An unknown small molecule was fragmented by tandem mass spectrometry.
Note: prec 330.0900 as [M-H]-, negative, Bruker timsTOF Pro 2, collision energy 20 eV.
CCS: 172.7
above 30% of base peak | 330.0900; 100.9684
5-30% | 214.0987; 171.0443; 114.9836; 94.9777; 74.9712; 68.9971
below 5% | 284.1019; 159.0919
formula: C14H16F3N3OS
smiles: CC(C)n1c(CNC(=O)CSC(F)(F)F)nc2ccccc21
